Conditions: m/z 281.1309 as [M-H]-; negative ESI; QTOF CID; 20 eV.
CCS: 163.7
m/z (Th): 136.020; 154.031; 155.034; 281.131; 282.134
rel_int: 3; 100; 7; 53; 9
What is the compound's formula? C14H19FN2O3. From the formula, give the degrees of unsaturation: 6. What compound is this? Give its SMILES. CCN(CC)C(=O)CCNC(=O)c1ccc(F)cc1O. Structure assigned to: N,N-diethyl-3-[(4-fluoro-2-hydroxyphenyl)formamido]propanamide.
